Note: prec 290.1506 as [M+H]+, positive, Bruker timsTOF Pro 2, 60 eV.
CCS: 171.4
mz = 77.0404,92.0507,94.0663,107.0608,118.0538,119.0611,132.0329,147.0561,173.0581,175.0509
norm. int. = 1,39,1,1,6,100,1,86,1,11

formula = C15H19N3O3
smiles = CN(CC1(CO)CC1)C(=O)c1ccc2[nH]c(=O)n(C)c2c1
